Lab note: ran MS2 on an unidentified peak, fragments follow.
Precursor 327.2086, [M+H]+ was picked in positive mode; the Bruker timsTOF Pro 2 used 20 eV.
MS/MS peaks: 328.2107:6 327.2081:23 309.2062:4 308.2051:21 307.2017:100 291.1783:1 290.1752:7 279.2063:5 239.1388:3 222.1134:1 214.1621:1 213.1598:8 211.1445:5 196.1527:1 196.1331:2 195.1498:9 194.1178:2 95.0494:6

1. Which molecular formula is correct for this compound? C17H27FN2O3
2. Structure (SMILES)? C1COC(CC2CCN(C(=O)C3(F)CCCC3)CC2)C1C(N)=O
